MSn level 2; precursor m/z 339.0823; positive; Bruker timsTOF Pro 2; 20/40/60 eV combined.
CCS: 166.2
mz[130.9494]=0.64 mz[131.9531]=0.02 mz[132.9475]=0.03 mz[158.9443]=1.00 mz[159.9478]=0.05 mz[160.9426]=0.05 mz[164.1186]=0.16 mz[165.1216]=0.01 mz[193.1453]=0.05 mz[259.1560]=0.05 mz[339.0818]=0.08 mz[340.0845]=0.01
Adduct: [M+H]+
Neutral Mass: 338.0742
Formula: C14H19BrN4O
Fragments: 259.1560 C14H19N4O+; 193.1453 C10H17N4+; 164.1186 C9H14N3+; 158.9443 C5H4BrO+; 130.9494 C4H4Br+
Groups: secondary amine; furan; aryl bromide
Smiles: CC(C)c1nc2n(n1)CCCC2NCc1ccc(Br)o1
